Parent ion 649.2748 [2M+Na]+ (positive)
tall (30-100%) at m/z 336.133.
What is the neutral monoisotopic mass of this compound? 313.1426
What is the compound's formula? C17H19N3O3
Key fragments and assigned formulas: 336.133 C17H19N3NaO3+
MS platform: Bruker timsTOF Pro 2
Collision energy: 40 eV
Collision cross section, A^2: 255.9
